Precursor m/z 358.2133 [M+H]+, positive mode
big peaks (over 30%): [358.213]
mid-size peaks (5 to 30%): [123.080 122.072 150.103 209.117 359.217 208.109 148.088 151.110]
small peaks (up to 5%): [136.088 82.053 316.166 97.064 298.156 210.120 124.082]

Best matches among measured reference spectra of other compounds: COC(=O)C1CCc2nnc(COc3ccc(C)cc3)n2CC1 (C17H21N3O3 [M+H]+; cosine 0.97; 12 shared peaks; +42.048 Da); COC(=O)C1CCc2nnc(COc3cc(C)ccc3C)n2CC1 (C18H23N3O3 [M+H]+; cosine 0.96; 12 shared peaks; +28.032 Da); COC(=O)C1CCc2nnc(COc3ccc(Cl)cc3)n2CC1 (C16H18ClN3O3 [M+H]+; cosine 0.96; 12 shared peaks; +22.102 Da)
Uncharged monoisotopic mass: 357.2052
Which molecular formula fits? C20H27N3O3
Annotated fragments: 150.103 C8H12N3+; 123.080 C8H11O+; 122.072 C6H8N3+
What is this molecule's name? methyl 3-{[5-methyl-2-(propan-2-yl)phenoxy]methyl}-5H,6H,7H,8H,9H-[1,2,4]triazolo[4,3-a]azepine-7-carboxylate
What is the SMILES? COC(=O)C1CCc2nnc(COc3cc(C)ccc3C(C)C)n2CC1
Instrument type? Bruker timsTOF Pro 2
Collision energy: stepped 20/40/60 eV
Collision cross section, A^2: 193.7
